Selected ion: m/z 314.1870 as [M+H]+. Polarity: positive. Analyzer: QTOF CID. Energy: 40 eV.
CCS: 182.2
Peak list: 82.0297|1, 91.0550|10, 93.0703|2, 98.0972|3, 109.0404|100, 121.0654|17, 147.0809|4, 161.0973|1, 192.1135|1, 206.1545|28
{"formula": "C18H23N3O2", "name": "4-[(2-methoxyphenyl)methyl]-1-(5-methyl-1H-pyrazole-4-carbonyl)piperidine", "smiles": "COc1ccccc1CC1CCN(C(=O)c2cn[nH]c2C)CC1"}
